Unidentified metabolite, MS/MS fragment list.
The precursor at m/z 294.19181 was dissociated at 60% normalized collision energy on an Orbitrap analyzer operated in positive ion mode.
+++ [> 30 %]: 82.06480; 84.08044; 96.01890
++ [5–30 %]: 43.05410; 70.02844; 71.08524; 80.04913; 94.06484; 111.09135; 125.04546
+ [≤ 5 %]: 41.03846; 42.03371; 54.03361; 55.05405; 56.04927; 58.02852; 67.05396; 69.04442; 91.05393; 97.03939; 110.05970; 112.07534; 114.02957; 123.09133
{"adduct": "[M+H]+", "fragments": "125.04546 C4H5N4O+; 111.09135 C6H11N2+; 96.01890 C3H2N3O+; 94.06484 C6H8N+; 84.08044 C5H10N+; 82.06480 C5H8N+; 70.02844 C3H4NO+; 43.05410 C3H7+", "formula": "C14H23N5O2", "rdbe": "6", "smiles": "CC(C)C(C)NC(=O)C1CCN(C(=O)c2cn[nH]n2)CC1"}
